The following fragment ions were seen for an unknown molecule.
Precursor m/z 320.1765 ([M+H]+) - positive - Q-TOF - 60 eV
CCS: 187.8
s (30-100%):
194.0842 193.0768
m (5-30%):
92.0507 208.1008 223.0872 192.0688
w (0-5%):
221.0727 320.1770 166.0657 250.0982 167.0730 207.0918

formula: C20H21N3O
smiles: c1cc(C(=O)N2CCCCCC2)ccc1-n1cnc2ccccc21
